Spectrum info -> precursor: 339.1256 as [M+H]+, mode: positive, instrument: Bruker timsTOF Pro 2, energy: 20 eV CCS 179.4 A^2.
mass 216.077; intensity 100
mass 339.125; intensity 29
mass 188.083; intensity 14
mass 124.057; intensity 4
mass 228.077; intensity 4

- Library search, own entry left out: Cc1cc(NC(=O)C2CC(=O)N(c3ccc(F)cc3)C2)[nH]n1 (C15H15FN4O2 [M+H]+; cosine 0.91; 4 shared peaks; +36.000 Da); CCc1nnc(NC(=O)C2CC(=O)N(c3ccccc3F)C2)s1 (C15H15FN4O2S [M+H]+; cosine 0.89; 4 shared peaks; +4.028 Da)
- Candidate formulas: C18H15FN4O2 (+1.2 ppm), C7H18ClF3N8O2 (-3.0 ppm), C9H21ClF2N4O5 (+4.3 ppm), C14H23FO6S (-4.8 ppm), C9H22Cl2F2N6O (-5.0 ppm); 72 CHNOPSFCl formulas within 10 ppm
- Suggest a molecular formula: C18H15FN4O2
- The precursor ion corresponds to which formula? C18H16FN4O2+
- Structural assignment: O=C(Nc1nc2ccccc2[nH]1)C1CC(=O)N(c2ccccc2F)C1
